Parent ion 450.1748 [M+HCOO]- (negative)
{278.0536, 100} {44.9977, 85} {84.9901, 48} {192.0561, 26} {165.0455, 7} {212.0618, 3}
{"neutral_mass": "405.1776", "formula": "C20H22F3N5O", "class": "Azoles / Imidazoles", "smiles": "CN1CCC(CNc2ccc3ncc(-c4cccc(OC(F)(F)F)c4)n3n2)CC1", "instrument": "Orbitrap ID-X", "collision_energy": "NCE 60%"}
